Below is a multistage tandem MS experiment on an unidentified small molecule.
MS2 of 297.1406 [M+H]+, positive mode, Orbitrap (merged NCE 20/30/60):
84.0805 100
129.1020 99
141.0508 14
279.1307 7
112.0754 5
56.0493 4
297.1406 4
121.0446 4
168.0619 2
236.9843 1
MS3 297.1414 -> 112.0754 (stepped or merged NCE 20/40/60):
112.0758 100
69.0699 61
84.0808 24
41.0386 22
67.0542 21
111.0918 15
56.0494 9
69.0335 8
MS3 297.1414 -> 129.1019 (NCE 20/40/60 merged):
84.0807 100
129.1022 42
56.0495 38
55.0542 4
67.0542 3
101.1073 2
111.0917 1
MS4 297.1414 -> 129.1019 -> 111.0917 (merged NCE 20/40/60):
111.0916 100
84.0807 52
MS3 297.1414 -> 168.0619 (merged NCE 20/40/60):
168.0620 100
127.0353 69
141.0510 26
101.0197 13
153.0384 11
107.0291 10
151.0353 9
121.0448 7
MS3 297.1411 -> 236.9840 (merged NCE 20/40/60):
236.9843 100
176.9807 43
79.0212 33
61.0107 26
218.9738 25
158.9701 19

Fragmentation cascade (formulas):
C15H19F2N2O2+ -(C9H9F2NO)-> C6H10NO+
C15H19F2N2O2+ -(C9H6F2O)-> C6H13N2O+ -(H2O)-> C6H11N2+
C15H19F2N2O2+ -(C6H11NO2)-> C9H8F2N+
formula: C15H18F2N2O2
smiles: O=C(CCc1cccc(F)c1F)NC1CCCCNC1=O
